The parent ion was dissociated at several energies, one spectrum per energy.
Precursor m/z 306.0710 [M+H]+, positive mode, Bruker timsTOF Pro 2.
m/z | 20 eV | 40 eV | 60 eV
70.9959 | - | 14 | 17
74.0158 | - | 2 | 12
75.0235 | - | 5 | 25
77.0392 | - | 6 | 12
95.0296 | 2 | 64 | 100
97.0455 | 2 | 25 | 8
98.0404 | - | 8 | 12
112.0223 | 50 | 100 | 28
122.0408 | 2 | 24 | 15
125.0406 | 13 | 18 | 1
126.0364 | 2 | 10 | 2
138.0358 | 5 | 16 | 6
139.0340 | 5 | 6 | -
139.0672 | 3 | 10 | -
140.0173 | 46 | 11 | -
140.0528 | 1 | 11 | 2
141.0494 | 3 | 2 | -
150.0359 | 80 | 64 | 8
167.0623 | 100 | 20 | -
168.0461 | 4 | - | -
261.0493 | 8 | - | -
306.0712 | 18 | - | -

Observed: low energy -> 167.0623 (C8H8FN2O+) base peak; high energy -> 95.0296 (C6H4F+) base peak.
Fragments	167.0623 C8H8FN2O+, 125.0406 C7H6FO+, 97.0455 C6H6F+, 95.0296 C6H4F+
Formula	C14H12FN3O2S
Smiles	Cc1nc(Cc2nc(COc3cccc(F)c3)no2)cs1
